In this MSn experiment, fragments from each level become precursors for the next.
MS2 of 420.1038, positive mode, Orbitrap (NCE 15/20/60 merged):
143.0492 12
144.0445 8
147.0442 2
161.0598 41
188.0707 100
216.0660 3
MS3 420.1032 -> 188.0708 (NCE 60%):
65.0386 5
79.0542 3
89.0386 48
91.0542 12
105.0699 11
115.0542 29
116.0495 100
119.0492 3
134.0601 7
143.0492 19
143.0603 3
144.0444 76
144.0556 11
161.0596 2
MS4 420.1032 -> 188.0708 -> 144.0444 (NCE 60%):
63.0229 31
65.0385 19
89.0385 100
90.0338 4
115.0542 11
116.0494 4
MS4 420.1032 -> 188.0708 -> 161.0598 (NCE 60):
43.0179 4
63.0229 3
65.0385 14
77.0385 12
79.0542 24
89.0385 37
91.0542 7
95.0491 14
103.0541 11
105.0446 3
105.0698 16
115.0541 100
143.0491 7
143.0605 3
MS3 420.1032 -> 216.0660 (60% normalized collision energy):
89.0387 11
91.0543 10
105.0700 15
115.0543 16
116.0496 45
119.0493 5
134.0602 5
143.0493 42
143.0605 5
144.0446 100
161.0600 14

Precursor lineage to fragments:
C19H19FN3O5S+ -(C8H9FN2O3S)-> C11H10NO2+ -(C2H4O)-> C9H6NO+
C19H19FN3O5S+ -(C8H9FN2O3S)-> C11H10NO2+ -(CHN)-> C10H9O2+
C19H19FN3O5S+ -(C7H9FN2O2S)-> C12H10NO3+
Question: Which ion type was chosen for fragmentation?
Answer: [M+H]+
Question: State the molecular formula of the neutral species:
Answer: C19H18FN3O5S
Question: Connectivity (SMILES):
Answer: Cc1ccc2c(c1)C(=O)N(C(C)C(=O)Nc1ccc(F)c(NS(C)(=O)=O)c1)C2=O
